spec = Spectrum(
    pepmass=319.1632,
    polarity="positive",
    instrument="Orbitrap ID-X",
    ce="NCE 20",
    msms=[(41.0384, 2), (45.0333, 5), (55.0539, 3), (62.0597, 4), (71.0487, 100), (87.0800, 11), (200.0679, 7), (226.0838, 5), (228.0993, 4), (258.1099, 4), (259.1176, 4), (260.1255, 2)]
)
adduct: [M+H]+
candidate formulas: C15H21F3N2O2 (+1.3 ppm), C10H19FN8O3 (-1.5 ppm), C13H26F3O3P (-3.9 ppm); 18 CHNOPSFCl formulas within 5 ppm
formula: C15H21F3N2O2
precursor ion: C15H22F3N2O2+
fragments: 200.0679 C10H9F3N+, 87.0800 C5H11O+, 71.0487 C4H7O+
rdbe: 5
groups: methoxy; primary amine; benzene ring; trifluoromethyl
smiles: COCCCCC(=NOCCN)c1ccc(C(F)(F)F)cc1
name: fluvoxamine
